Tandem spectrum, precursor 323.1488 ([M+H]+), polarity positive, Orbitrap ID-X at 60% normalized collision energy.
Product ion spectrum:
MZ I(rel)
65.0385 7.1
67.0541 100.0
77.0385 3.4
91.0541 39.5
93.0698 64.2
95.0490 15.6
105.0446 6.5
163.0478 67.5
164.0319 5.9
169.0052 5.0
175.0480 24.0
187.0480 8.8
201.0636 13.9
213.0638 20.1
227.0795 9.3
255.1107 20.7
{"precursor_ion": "C16H18F3N4+", "formula": "C16H17F3N4", "rdbe": "9", "groups": "pyridine; piperidine; pyrrolidine; pyrazole; trifluoromethyl", "smiles": "c1(N2C3CCC2CC(n2cccn2)C3)cc(C(F)(F)F)ccn1"}
